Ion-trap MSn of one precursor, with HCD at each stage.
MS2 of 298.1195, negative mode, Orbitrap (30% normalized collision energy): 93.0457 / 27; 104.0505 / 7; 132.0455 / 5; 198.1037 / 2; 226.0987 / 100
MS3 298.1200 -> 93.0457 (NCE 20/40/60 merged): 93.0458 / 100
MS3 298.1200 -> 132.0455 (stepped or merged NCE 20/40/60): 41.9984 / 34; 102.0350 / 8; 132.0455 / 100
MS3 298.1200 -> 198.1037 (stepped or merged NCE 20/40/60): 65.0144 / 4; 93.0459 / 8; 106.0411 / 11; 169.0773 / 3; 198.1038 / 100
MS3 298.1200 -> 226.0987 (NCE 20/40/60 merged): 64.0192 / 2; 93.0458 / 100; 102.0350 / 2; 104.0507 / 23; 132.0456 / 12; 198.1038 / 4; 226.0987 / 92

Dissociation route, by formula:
C16H16N3O3- -(C11H11NO3)-> C5H5N2-
C16H16N3O3- -(C8H10N2O2)-> C8H6NO-
C16H16N3O3- -(C4H4O3)-> C12H12N3-
C16H16N3O3- -(C3H4O2)-> C13H12N3O-
1. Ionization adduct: [M-H]-
2. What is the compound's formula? C16H17N3O3
3. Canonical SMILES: Cc1cc(C(=O)N(CCC(=O)O)Cc2ccccc2)ncn1
